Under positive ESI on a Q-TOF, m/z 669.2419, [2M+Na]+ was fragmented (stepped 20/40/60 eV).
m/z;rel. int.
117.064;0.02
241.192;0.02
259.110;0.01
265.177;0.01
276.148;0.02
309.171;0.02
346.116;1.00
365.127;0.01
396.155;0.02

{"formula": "C18H17N3O3", "smiles": "O=C1COc2ncc(C(=O)N3CCC(c4ccccc4)C3)cc2N1"}
